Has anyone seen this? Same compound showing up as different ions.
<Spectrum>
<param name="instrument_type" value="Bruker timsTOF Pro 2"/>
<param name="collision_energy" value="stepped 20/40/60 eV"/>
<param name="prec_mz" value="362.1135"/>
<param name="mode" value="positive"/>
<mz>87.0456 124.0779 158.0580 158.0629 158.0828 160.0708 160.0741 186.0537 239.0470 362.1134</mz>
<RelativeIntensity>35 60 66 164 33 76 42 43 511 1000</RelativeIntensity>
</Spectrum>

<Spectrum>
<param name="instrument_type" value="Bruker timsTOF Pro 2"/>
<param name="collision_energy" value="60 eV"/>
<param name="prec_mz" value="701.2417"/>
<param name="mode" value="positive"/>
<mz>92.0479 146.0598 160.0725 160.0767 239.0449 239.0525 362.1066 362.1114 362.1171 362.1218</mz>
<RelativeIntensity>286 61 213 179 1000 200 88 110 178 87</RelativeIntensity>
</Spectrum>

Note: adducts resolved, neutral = 339.1243 from 362.1135 as [M+Na]+; 339.1262 from 701.2417 as [2M+Na]+.
Q: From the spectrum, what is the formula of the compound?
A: C15H21N3O4S
Q: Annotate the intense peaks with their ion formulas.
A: from the [M+Na]+ precursor, 239.0470 C8H12N2NaO3S+; 160.0741 C8H11NNaO+; 158.0629 C7H12NOS+; 158.0580 C8H9NNaO+
Q: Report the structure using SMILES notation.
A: Cc1noc(C)c1C(C)NS(=O)(=O)N1CCCC1c1ccco1
